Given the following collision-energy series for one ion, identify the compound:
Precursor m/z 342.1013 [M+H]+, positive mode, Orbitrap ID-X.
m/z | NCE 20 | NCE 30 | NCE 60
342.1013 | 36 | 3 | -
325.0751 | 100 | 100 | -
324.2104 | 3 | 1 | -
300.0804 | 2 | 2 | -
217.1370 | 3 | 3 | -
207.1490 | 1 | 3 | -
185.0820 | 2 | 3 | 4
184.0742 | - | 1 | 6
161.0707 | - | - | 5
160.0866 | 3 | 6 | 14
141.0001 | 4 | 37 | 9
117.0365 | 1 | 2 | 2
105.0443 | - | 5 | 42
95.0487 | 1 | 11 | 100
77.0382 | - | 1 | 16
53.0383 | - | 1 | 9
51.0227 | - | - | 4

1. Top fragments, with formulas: 325.0751 C16H13N4O2S+, 160.0866 C9H10N3+, 141.0001 C6H5O2S+, 77.0382 C6H5+
2. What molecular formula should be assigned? C16H15N5O2S
3. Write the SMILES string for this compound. Cc1nc(NC(N)=NS(=O)(=O)c2ccccc2)nc2ccccc12
